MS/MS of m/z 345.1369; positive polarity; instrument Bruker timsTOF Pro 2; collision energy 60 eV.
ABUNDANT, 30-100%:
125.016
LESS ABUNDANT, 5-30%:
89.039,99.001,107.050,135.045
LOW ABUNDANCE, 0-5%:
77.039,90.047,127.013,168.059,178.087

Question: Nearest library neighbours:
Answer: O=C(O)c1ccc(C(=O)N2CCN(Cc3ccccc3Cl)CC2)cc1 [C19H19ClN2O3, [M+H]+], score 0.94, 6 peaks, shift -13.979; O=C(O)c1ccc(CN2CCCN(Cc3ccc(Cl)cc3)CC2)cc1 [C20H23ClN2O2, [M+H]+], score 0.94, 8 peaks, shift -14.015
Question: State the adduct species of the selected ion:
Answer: [M+H]+
Question: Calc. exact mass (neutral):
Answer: 344.1292
Question: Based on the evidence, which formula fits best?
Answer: C19H21ClN2O2
Question: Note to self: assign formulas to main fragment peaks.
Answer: 135.045 C8H7O2+, 125.016 C7H6Cl+, 107.050 C7H7O+, 90.047 C7H6+, 89.039 C7H5+
Question: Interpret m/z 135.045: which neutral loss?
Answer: C11H15ClN2
Question: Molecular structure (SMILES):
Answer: O=C(O)c1ccc(CN2CCN(Cc3ccc(Cl)cc3)CC2)cc1
Question: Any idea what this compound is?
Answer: 4-({4-[(4-chlorophenyl)methyl]piperazin-1-yl}methyl)benzoic acid
